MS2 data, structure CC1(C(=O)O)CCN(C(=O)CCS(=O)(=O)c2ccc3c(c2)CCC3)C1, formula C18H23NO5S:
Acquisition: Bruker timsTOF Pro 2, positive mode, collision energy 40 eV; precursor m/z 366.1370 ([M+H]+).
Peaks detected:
84.0807(37) "C5H10N+"
112.0758(9) "C6H10NO+"
116.0627(4) "C9H8+"
130.0866(21) "C6H12NO2+"
137.0422(4) "C8H9S+"
138.0916(21) "C8H12NO+"
165.0372(100) "C9H9OS+"
167.0341(6)
184.0971(20) "C9H14NO3+"
CCS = 190.2
